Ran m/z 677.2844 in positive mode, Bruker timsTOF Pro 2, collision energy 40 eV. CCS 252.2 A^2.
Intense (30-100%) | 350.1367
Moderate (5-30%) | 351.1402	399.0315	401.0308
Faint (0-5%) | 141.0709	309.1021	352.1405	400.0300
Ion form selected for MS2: [2M+Na]+. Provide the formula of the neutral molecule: C19H21NO4. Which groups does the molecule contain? amide; benzene ring; pyrrolidine; furan. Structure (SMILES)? O=C(CCc1ccco1)N1CCCC1c1ccc2c(c1)OCCO2. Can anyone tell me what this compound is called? 1-[2-(2,3-dihydro-1,4-benzodioxin-6-yl)pyrrolidin-1-yl]-3-(furan-2-yl)propan-1-one.
